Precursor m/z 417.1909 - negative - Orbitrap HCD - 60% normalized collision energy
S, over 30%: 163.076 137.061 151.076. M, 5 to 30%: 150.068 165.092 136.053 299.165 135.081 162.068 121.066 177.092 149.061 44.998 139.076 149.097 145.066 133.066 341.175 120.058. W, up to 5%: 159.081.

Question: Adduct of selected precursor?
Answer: [M+HCOO]-
Question: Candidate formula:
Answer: C22H28O5
Question: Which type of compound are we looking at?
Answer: Lipids and lipid-like molecules > Steroids and steroid derivatives > Hydroxysteroids
Question: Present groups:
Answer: ketone; alcohol; steroid-type tetracycle
Question: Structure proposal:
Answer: CC1CC2C3CCC4=CC(=O)C=CC4(C)C3C(=O)CC2(C)C1(O)C(=O)CO
Question: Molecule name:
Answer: meprednisone
